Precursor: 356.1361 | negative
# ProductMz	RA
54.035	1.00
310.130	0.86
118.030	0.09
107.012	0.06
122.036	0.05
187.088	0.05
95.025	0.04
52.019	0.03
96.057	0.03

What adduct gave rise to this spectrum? [M+HCOO]-. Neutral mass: 311.1382. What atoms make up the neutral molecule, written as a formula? C16H17N5O2. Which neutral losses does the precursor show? CH2O2 (formic acid from the adduct) to 310.130. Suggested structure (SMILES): COc1ccc(-c2cc(C(=O)Nc3cnn(C)c3)n(C)n2)cc1. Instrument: Orbitrap ID-X, MSn scans merged into one pseudo-MS2. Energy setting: merged NCE 15/20/40/60.
